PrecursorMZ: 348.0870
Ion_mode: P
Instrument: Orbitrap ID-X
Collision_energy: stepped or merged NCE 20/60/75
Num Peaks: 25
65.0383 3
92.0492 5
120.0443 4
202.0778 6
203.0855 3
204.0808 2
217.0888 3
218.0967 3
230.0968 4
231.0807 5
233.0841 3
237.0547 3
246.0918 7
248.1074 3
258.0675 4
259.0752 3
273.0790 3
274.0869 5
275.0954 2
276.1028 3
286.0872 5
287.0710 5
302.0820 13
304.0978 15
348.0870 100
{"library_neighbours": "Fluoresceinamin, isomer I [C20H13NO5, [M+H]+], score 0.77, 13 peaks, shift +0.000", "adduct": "[M+H]+", "formula": "C20H13NO5", "fragments": "304.0978 C19H14NO3+, 302.0820 C19H12NO3+, 287.0710 C19H11O3+, 286.0872 C19H12NO2+, 274.0869 C18H12NO2+, 258.0675 C18H10O2+, 120.0443 C7H6NO+, 92.0492 C6H6N+", "class": "Benzopyrans / 1-benzopyrans", "groups": "lactone; phenol; aniline nitrogen; benzene ring", "smiles": "Nc1ccc2c(c1)C(=O)OC21c2ccc(O)cc2Oc2cc(O)ccc21", "name": "5-Aminofluorescein"}
